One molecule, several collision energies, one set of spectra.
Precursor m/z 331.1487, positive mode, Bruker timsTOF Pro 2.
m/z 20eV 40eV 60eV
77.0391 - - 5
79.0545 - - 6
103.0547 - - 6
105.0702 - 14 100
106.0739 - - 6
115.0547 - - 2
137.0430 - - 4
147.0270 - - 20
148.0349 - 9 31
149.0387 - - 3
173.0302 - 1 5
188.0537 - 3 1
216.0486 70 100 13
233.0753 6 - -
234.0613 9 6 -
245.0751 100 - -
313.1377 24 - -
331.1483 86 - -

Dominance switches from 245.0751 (C13H13N2OS+) to 105.0702 (C8H9+) across the collision energy range.
Q: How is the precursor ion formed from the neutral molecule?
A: [M+H]+
Q: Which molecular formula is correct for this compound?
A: C18H22N2O2S
Q: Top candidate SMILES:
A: Cc1ccc(Cc2nc(C(=O)N3CC(C(C)(C)O)C3)cs2)cc1
